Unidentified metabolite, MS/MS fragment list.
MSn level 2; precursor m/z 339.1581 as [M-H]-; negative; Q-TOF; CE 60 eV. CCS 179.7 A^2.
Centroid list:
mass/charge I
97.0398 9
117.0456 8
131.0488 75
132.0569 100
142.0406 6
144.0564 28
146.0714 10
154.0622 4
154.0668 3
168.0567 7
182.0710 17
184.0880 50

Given [M-H]-, one obtains M = 339.1581 + 1.0073 = 340.1654 Da.
Formula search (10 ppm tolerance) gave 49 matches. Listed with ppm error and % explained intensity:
C17H20N6O2 +1.8 ppm, 100%
C15H25N4O3P -3.1 ppm, 98%
C16H24N2O6 +5.7 ppm, 97%
C14H24N6O2S -8.1 ppm, 98%
Most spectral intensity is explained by C17H20N6O2; it sits at +1.8 ppm with RDBE 11.
MS2 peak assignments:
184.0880 C11H10N3-, loss of C6H9N3O2
182.0710 C11H8N3-, loss of C6H11N3O2
146.0714 C8H8N3-, loss of C9H11N3O2
144.0564 C8H6N3-, loss of C9H13N3O2
132.0569 C7H6N3-, loss of C10H13N3O2
Pretty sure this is 6-[(3R)-3-[(1H-1,3-benzodiazol-2-yl)amino]pyrrolidin-1-yl]-1,3-dimethyl-1,2,3,4-tetrahydropyrimidine-2,4-dione, C17H20N6O2, SMILES Cn1c(N2CCC(Nc3nc4ccccc4[nH]3)C2)cc(=O)n(C)c1=O.
